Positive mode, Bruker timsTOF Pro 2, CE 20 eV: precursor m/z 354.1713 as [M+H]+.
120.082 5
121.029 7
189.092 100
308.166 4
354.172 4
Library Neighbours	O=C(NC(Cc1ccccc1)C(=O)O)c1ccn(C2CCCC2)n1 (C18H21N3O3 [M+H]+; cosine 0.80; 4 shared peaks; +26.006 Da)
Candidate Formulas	C18H24FNO5 (+0.5 ppm), C21H23NO4 (+3.7 ppm), C11H22ClF2N9 (-4.1 ppm), C8H23ClF3N9O (-7.3 ppm), C15H28FNO5S (-9.1 ppm); 50 CHNOPSFCl formulas within 10 ppm
Formula	C21H23NO4
Precursor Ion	C21H24NO4+
Neutral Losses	CH2O2 (formic acid (or H2O + CO)) to 308.166
Smiles	O=C(NC(Cc1ccccc1)C(=O)O)c1cccc(OC2CCCC2)c1
Name	(2R)-2-{[3-(cyclopentyloxy)phenyl]formamido}-3-phenylpropanoic acid
